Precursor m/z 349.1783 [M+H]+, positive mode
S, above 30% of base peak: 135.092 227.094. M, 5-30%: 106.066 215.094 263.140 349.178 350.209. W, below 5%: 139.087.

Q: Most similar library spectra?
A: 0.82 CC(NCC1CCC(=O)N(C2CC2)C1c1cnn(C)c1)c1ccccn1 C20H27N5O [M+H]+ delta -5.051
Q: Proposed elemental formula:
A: C19H20N6O
Q: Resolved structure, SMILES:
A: Cc1ccc2c(c1)c(=O)n(C)c1nnc(CNC(C)c3ccccn3)n21
Q: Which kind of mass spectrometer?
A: Bruker timsTOF Pro 2
Q: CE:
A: 20 eV
Q: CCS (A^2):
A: 183.5
